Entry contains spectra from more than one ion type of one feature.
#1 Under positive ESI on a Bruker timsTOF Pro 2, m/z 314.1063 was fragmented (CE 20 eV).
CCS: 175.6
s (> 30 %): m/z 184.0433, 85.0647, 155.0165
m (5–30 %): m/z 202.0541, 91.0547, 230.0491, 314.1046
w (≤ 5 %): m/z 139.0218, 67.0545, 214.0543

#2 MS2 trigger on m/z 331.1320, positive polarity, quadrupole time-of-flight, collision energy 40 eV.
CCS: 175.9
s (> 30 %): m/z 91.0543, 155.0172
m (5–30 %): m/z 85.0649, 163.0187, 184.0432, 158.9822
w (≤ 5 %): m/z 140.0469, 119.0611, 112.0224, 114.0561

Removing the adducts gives 313.0990 from 314.1063 as [M+H]+, 313.0982 from 331.1320 as [M+NH4]+.
FORMULA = C14H19NO5S
FRAGMENTS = from the [M+NH4]+ precursor, 184.0432 C8H10NO2S+, 155.0172 C7H7O2S+, 140.0469 C7H8O3+, 91.0543 C7H7+, 85.0649 C5H9O+
SMILES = Cc1ccc(S(=O)(=O)NCC(=O)OCC2CCOC2)cc1
